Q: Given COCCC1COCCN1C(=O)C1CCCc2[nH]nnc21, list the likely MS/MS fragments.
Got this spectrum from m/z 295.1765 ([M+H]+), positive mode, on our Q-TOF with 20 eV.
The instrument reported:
**intense (>30%)** 263.1511; 295.1772
**moderate (5-30%)** 114.0556; 122.0606; 146.1183; 235.1208; 235.1451; 267.1714
**faint (<5%)** 86.0606; 94.0659; 207.1139
Ion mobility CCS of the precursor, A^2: 166.2
